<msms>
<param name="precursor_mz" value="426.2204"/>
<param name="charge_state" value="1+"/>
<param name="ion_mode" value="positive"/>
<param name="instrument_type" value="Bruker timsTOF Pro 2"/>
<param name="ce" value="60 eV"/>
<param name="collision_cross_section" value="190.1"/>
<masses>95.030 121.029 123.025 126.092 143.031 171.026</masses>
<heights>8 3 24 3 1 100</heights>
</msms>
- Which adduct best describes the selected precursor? [M+H]+
- So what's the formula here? C21H29F2N3O4
- Functional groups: amide; alcohol; tertiary amine; benzene ring; piperazine; pyrrolidine
- Predicted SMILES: CC1(C)CN(C(=O)C2CCCN2C(=O)c2ccccc2OC(F)F)CCN1CCO
